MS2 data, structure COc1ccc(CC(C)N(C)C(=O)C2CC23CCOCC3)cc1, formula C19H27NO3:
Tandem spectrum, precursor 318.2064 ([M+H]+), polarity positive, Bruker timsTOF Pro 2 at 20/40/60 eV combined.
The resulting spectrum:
77.039 9 C6H5+
91.055 23 C7H7+
93.070 9 C7H9+
121.065 100 C8H9O+
139.076 4 C8H11O2+
149.097 71 C10H13O+
180.139 31 C11H18NO+
318.207 26 C19H28NO3+
Collision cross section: 172.3
